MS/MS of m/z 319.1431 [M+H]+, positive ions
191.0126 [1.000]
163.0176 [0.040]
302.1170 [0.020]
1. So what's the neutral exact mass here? 318.1355
2. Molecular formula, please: C15H18F4N2O
3. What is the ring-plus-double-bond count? 6
4. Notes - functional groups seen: amide, primary amine, benzene ring, piperidine, trifluoromethyl, aryl fluoride
5. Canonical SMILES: CC(N)C1CCCN(C(=O)c2cc(C(F)(F)F)ccc2F)C1
6. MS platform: Bruker timsTOF Pro 2
7. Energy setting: 40 eV
8. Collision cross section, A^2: 171.1
